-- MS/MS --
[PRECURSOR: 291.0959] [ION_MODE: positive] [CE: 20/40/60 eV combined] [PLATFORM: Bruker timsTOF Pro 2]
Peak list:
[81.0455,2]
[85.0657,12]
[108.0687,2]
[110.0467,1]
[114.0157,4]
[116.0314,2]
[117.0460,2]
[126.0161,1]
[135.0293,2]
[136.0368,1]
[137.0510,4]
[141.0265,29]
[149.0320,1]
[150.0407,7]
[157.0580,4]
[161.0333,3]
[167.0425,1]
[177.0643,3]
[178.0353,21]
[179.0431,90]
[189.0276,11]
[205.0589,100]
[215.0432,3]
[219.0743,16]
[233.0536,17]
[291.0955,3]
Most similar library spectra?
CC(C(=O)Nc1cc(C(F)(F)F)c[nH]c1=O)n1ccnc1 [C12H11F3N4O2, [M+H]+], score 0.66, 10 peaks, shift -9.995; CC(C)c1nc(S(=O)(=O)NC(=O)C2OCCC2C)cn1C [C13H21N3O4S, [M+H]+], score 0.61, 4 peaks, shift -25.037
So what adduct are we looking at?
[M+H]+
exact_mass_neutral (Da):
290.0878
Best-fit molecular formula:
C12H13F3N2O3
Fragment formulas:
205.0589 C8H8F3N2O+; 179.0431 C6H6F3N2O+; 178.0353 C6H5F3N2O+
Inferred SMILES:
C=CCOC(C)C(=O)Nc1cc(C(F)(F)F)c[nH]c1=O
